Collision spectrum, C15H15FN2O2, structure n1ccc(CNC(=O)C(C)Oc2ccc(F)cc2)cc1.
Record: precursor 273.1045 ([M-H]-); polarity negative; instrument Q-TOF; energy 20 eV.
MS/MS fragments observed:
HIGH [>30%] | 201.0833
MID [5-30%] | 111.0258,78.0350
LOW [<5%] | 202.0814
